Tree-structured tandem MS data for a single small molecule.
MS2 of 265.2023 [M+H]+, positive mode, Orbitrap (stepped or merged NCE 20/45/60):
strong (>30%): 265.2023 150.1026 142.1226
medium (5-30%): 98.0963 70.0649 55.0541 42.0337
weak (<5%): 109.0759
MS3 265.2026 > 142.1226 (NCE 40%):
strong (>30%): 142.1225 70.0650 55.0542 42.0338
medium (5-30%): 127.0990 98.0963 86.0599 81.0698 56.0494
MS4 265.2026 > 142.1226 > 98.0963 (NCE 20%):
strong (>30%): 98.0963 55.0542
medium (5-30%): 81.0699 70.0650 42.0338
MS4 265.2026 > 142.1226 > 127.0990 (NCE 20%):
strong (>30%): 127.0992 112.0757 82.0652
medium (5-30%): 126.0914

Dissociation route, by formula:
C14H25N4O+ -(C6H9N3)-> C8H16NO+ -(C2H4O)-> C6H12N+
C14H25N4O+ -(C6H9N3)-> C8H16NO+ -(CH3)-> C7H13NO+
FORMULA	C14H24N4O
NAME	N-[2-(2,2-dimethylmorpholin-4-yl)ethyl]-2,6-dimethylpyrimidin-4-amine
SMILES	N(CCN1CCOC(C)(C)C1)c1cc(C)nc(C)n1
